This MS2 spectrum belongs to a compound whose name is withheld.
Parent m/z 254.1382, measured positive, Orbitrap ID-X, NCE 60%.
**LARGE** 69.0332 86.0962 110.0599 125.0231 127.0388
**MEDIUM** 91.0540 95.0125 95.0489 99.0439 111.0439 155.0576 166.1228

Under [M+H]+, neutral M equals 254.1382 - 1.0073 = 253.1309 Da.
Candidate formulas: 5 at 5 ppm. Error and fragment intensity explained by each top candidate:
C11H21F2NOS -1.1 ppm, 62%
C8H20ClN5O2 +1.5 ppm, 11%
C13H19NO4 -1.9 ppm, 100%
C7H20N5O3P +2.2 ppm, 36%
C14H20FNS +3.5 ppm, 11%
The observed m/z 111.0439 matches C6H7O2+, which is contained in C13H19NO4 and absent from C11H21F2NOS.
We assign C13H19NO4, which fits the MS/MS peaks best (-1.9 ppm; RDBE = 5).
Going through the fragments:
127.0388 C6H7O3+, loss of C7H13NO
125.0231 C6H5O3+, loss of C7H15NO
110.0599 C6H8NO+, loss of C7H12O3
86.0962 C5H12N+, loss of C8H8O4
69.0332 C4H5O+, loss of C9H15NO3
Annotated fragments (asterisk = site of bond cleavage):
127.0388 *c1cc(OC)cc(=O)o1
125.0231 *c1cc(OC)cc(=O)o1
86.0962 *NC(*)C(C)CC
Biosynthetic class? Polyketides > Cyclic polyketides > 2-pyrone derivatives
Record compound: Campyrone A [C13H19NO4] CCC(C)C(NC(C)=O)c1cc(OC)cc(=O)o1
Stereochemical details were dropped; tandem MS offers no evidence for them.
